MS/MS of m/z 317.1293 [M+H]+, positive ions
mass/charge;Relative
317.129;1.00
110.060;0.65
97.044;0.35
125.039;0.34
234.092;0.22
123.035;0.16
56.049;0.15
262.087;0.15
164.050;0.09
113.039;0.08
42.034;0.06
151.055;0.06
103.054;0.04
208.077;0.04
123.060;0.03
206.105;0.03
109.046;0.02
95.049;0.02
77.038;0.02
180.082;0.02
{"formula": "C17H17FN2O3", "precursor_ion": "C17H18FN2O3+", "fragments": "164.050 C9H7FNO+, 125.039 C7H6FO+, 110.060 C6H8NO+, 97.044 C6H6F+, 56.049 C3H6N+", "smiles": "Cc1cc(OC2CN(C(=O)COc3ccc(F)cc3)C2)ccn1", "name": "2-(4-fluorophenoxy)-1-{3-[(2-methylpyridin-4-yl)oxy]azetidin-1-yl}ethan-1-one", "instrument": "Orbitrap ID-X", "collision_energy": "NCE 20/30/60 merged"}
